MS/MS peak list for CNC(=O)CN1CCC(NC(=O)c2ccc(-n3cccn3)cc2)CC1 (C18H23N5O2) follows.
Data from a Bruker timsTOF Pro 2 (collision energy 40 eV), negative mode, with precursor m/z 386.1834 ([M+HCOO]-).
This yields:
mz,intensity,formula
143.060,36,C9H7N2-
186.064,15,
186.069,28,C10H8N3O-
197.059,10,
281.139,7,C16H17N4O-
340.178,100,C18H22N5O2-
341.175,29,
